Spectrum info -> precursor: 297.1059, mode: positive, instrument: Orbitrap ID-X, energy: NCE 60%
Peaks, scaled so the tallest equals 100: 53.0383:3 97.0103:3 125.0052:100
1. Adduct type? [M+H-H2O]+
2. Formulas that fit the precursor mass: C17H18N2O2S (+0.9 ppm), C11H24Cl2N4S (-2.2 ppm), C16H20ClFO3 (+2.2 ppm), C11H21Cl2FN4O (+4.9 ppm); 26 CHNOPSFCl formulas within 5 ppm
3. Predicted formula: C17H18N2O2S
4. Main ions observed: 125.0052 C6H5OS+
5. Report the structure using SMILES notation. Cc1csc(C(=O)NCC(O)c2cn(C)c3ccccc23)c1
